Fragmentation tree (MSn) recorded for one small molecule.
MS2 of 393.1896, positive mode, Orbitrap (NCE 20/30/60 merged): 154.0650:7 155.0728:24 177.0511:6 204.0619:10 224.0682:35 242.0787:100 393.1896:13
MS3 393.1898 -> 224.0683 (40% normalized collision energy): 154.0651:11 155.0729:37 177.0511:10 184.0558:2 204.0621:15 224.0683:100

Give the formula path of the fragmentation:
C20H24F3N4O+ -(C8H15N3O)-> C12H9F3N+
Which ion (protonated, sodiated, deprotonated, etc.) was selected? [M+H]+
Top-ranked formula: C20H23F3N4O
Resolved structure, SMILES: O=C(c1ccc(C(F)(F)F)cc1N1CCCC1)N1CCC(c2cn[nH]c2)CC1
